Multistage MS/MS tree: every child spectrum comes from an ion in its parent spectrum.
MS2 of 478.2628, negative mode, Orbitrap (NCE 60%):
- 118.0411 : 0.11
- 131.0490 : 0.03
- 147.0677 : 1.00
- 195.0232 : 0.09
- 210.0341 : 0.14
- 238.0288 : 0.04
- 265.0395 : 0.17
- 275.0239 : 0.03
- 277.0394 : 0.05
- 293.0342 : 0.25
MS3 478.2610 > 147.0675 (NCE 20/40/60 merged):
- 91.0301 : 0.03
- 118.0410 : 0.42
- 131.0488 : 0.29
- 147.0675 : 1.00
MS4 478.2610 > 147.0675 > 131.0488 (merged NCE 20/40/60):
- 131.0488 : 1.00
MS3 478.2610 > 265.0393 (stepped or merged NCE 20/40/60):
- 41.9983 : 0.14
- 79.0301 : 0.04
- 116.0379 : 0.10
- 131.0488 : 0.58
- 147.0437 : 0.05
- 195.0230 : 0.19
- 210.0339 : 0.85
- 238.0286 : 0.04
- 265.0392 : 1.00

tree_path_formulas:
C27H33FN5O2- -(C20H26FNO2)-> C7H7N4- -(H2N)-> C7H5N3-
Adduct: [M-H]-. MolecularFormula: C27H34FN5O2. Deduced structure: C12CCC3C(CCC4(C)C(C(=O)NCc5nc6ncccc6[nH]5)CCC34)C1(C)C=C(F)C(=O)N2C.
